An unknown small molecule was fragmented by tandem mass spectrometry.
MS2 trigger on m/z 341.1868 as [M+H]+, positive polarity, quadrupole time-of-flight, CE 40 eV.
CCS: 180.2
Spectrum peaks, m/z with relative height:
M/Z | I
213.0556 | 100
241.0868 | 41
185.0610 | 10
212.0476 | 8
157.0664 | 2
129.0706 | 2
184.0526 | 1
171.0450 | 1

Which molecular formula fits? C20H24N2O3. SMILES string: CCOc1ccccc1Oc1ccccc1C(=O)N1CCC(N)CC1.
